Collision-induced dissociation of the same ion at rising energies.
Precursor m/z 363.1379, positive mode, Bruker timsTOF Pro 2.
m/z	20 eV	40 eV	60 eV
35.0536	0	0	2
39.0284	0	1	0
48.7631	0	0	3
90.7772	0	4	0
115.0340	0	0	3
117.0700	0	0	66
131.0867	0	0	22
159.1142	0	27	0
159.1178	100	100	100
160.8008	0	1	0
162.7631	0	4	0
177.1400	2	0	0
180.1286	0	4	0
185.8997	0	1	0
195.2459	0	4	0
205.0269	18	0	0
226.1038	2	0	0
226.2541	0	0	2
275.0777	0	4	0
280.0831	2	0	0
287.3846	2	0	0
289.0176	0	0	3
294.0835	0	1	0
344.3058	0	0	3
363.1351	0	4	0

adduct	[M+H]+
fragments	205.0269 C6H9N2O4S+, 159.1178 C12H15+, 131.0867 C10H11+, 117.0700 C9H9+
formula	C18H22N2O4S
smiles	CNS(=O)(=O)c1ccc(C(=O)NC(C)c2ccc3c(c2)CCCC3)o1
